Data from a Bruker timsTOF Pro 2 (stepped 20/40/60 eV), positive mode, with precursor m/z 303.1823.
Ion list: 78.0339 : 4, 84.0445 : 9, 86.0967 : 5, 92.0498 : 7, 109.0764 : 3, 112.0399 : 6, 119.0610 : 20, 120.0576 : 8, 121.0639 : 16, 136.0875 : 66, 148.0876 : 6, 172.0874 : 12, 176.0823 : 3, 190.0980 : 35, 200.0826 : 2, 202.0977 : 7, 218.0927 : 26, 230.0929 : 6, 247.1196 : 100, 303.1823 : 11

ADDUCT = [M+H]+
FORMULA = C16H22N4O2
SMILES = CC(C)(C)N1CC(C(=O)Nc2nccnc2C2CC2)CC1=O
